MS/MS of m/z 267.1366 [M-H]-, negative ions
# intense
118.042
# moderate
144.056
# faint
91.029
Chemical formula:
C14H16N6
Elemental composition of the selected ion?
C14H15N6-
Calculate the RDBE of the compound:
10
Structure, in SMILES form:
Cc1nn(C)c2c1CC(Nc1ncccc1C#N)CN2
Title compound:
2-({1,3-dimethyl-1H,4H,5H,6H,7H-pyrazolo[3,4-b]pyridin-5-yl}amino)pyridine-3-carbonitrile
Which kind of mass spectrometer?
Bruker timsTOF Pro 2
Which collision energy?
40 eV
CCS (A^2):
166.0
